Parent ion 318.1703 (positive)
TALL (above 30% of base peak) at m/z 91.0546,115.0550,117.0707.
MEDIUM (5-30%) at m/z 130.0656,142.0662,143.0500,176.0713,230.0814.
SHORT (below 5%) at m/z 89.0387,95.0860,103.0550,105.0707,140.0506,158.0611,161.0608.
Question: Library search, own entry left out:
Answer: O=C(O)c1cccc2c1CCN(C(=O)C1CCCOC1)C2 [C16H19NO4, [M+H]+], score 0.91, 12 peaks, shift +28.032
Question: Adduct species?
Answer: [M+H]+
Question: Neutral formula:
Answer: C18H23NO4
Question: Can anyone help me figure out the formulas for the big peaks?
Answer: 143.0500 C10H7O+, 130.0656 C9H8N+, 117.0707 C9H9+, 115.0550 C9H7+, 91.0546 C7H7+
Question: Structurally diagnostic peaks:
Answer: 91.0546 = benzyl/tropylium
Question: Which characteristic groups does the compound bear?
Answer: carboxylic acid; amide; benzene ring
Question: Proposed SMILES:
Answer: CCC1OCCCC1C(=O)N1CCc2c(cccc2C(=O)O)C1
Question: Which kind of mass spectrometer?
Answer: Bruker timsTOF Pro 2
Question: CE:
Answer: 60 eV
Question: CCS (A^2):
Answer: 175.5
